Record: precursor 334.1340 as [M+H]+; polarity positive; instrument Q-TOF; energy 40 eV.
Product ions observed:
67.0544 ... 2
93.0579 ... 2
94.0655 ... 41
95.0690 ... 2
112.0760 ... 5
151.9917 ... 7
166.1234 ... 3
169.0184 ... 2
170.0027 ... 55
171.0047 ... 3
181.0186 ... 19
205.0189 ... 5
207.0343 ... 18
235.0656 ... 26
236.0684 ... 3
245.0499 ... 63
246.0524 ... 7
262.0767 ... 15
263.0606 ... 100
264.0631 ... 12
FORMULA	C15H19N5O2S
NAME	N-(cyclopropylmethyl)-1-[5-(1,2-oxazol-3-yl)-1,3,4-thiadiazol-2-yl]piperidine-3-carboxamide
SMILES	O=C(NCC1CC1)C1CCCN(c2nnc(-c3ccon3)s2)C1
